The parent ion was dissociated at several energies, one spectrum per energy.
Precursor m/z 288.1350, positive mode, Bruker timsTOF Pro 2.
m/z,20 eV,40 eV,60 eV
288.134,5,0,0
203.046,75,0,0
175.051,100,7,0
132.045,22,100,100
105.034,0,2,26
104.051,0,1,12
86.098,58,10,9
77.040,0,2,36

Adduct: [M+H]+
Fragments: 203.046 C10H7N2O3+, 175.051 C9H7N2O2+, 86.098 C5H12N+, 77.040 C6H5+
Formula: C15H17N3O3
Smiles: CC1CCN(C(=O)Cn2c(=O)[nH]c(=O)c3ccccc32)C1
